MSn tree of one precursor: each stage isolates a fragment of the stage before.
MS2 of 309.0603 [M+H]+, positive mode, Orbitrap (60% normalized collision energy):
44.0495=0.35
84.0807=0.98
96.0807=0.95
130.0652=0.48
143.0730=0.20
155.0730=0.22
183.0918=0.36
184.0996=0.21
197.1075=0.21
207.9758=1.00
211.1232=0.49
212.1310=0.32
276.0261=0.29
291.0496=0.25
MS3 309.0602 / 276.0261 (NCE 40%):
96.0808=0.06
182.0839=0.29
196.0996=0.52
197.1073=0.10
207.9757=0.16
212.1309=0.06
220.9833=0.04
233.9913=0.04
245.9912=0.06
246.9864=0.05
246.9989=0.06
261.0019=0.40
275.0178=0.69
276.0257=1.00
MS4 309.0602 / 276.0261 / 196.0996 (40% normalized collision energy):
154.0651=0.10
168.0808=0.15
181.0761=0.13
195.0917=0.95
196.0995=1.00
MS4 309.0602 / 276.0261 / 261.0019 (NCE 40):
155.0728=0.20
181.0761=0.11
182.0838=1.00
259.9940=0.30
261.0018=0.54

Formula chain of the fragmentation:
C14H18BrN2O+, minus CH5O gives C13H13BrN2+, minus BrH gives C13H12N2+
C14H18BrN2O+, minus CH5O gives C13H13BrN2+, minus CH3 gives C12H10BrN2+
1. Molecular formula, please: C14H17BrN2O
2. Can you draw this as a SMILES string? CN1CCCC1C(O)c1c[nH]c2ccc(Br)cc12
